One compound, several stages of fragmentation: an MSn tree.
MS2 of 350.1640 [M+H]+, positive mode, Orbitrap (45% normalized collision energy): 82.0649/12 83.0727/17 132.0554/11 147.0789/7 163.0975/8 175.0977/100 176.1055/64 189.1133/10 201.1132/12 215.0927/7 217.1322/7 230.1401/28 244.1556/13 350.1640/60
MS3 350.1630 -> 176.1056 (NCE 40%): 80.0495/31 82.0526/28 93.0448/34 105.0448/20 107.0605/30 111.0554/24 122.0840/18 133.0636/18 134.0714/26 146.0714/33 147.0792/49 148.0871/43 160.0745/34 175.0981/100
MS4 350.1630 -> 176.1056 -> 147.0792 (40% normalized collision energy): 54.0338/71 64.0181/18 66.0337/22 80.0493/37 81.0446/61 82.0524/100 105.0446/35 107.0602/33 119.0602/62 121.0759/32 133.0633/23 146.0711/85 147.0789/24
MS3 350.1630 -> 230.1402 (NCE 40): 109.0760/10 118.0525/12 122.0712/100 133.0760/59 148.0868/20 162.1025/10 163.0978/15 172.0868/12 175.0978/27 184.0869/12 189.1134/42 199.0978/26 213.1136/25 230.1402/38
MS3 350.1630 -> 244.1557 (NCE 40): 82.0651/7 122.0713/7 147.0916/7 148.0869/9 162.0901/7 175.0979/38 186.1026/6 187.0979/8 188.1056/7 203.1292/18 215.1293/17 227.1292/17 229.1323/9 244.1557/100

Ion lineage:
C16H24N5O2S+ -(C7H12NO2S)-> C9H12N4+ -(CH3N)-> C8H9N3+
C16H24N5O2S+ -(C4H8O2S)-> C12H16N5+
C16H24N5O2S+ -(C3H6O2S)-> C13H18N5+
Question: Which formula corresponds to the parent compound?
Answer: C16H23N5O2S
Question: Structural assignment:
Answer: Cc1cc(N2CCC(N(C)S(=O)(=O)C3CC3)C2)n2nc(C)cc2n1
